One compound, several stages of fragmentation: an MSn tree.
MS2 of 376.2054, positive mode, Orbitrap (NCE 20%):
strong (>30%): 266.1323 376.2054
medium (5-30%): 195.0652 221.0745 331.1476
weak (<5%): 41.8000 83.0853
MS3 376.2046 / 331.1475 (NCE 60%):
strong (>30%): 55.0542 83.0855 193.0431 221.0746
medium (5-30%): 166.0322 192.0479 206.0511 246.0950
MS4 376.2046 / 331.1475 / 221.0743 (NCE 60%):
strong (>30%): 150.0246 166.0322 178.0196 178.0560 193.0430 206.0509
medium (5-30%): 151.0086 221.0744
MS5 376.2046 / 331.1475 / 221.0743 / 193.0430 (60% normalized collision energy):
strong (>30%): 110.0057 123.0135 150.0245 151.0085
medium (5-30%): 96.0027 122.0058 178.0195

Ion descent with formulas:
C20H30N3O2S+, minus C2H7N gives C18H23N2O2S+, minus C7H10O gives C11H13N2OS+, minus C2H4 gives C9H9N2OS+
Question: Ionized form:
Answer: [M+H]+
Question: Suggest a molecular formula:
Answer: C20H29N3O2S
Question: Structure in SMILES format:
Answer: COc1ccc2sc(N(CCCN(C)C)C(=O)C3CCCCC3)nc2c1
